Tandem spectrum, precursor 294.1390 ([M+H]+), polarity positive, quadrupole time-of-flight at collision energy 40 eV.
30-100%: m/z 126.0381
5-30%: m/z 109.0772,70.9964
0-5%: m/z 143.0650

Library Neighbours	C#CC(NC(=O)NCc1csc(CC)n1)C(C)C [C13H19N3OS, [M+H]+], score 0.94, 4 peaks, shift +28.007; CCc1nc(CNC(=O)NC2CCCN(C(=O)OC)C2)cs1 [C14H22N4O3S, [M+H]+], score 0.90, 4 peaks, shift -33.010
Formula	C13H19N5OS
Precursor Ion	C13H20N5OS+
Smiles	CCc1nc(CNC(=O)NCCc2cnn(C)c2)cs1
